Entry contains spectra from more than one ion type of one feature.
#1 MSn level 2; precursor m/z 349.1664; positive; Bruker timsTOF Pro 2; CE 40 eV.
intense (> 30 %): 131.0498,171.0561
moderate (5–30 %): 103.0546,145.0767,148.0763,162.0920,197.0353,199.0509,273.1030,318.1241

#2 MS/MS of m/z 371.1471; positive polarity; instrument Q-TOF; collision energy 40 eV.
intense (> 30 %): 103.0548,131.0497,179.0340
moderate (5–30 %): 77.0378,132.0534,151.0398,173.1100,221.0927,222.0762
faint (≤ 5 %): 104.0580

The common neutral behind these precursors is 348.1591 from 349.1664 as [M+H]+; 348.1579 from 371.1471 as [M+Na]+.
Molecular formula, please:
C20H20N4O2
Product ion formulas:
from the [M+Na]+ precursor, 151.0398 C9H6NNa+; 131.0497 C9H7O+; 103.0548 C8H7+; 77.0378 C6H5+
Putative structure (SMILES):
CNC(=O)c1cccc(CCNC(=O)c2c[nH]nc2-c2ccccc2)c1
